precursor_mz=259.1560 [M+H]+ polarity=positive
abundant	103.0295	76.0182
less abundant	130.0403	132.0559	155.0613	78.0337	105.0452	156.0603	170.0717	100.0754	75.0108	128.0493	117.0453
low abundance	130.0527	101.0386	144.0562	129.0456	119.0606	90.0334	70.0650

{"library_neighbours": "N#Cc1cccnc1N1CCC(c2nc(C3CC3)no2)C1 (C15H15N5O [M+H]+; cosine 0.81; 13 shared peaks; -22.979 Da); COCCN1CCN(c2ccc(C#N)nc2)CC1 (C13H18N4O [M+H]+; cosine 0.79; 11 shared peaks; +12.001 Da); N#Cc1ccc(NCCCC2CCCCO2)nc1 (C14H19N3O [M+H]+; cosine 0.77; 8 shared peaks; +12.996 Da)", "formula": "C14H18N4O", "groups": "tertiary amine, nitrile, pyridine, morpholine, pyrrolidine", "smiles": "N#Cc1ccncc1N1CCC(N2CCOCC2)C1", "instrument": "Bruker timsTOF Pro 2", "collision_energy": "60 eV", "ccs": "155.4"}
